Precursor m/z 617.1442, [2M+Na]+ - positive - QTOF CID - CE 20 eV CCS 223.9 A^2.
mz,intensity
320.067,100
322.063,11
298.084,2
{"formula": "C14H16ClNO4", "rdbe": "7", "groups": "carboxylic acid, amide, methoxy, benzene ring, aryl chloride", "smiles": "COc1ccc(CC(=O)N(CC(=O)O)C2CC2)c(Cl)c1"}
